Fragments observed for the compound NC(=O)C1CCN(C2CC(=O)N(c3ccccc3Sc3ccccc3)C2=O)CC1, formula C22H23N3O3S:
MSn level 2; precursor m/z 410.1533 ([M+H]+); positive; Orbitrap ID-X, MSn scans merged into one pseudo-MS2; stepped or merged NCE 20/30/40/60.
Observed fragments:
53.0021 (17, C3HO+), 53.0385 (13, C4H5+), 55.0178 (18, C3H3O+), 67.0541 (25, C5H7+), 70.0286 (12, C3H4NO+), 79.0416 (11, C5H5N+), 80.0494 (67, C5H6N+), 82.0287 (45, C4H4NO+), 106.0651 (100, C7H8N+), 108.0806 (32, C7H10N+), 110.0599 (26, C6H8NO+), 120.0807 (13, C8H10N+), 135.0678 (38, C8H9NO+), 136.0756 (84, C8H10NO+), 150.0007 (9, C7H4NOS+), 153.1022 (12, C8H13N2O+), 164.0705 (22, C9H10NO2+), 181.0971 (61, C9H13N2O2+), 393.1264 (79, C22H21N2O3S+), 410.1527 (19, C22H24N3O3S+)
